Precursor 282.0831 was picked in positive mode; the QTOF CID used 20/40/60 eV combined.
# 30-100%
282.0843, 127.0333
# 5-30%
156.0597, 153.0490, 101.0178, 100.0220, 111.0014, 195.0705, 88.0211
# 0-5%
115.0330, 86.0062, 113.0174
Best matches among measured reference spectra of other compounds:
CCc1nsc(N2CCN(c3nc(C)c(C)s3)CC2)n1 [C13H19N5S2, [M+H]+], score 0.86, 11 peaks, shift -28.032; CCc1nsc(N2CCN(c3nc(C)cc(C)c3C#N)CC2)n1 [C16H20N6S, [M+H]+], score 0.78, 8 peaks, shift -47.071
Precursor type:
[M+H]+
Formula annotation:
C11H15N5S2
Fragment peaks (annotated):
156.0597 C6H10N3S+, 153.0490 C7H9N2S+, 127.0333 C5H7N2S+
What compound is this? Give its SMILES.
CCc1nsc(N2CCN(c3nccs3)CC2)n1
